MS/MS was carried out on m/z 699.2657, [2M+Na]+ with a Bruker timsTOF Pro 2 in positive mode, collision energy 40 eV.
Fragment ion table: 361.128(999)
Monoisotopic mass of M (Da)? 338.1379
Write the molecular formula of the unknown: C18H18N4O3
Which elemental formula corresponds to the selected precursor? C36H36N8NaO6+
